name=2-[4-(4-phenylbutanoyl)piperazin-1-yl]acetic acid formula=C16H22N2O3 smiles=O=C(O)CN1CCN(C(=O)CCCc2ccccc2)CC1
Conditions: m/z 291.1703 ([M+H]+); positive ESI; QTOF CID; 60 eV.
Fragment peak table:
# dominant
91.0546 [C7H7+]
# intermediate
70.0655 [C4H8N+] / 84.0686 [C4H8N2+] / 99.0921 [C5H11N2+] / 105.0703 [C8H9+] / 127.0550 [C10H7+] / 128.0627 [C10H8+] / 129.0697 [C10H9+]
Collision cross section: 167.4
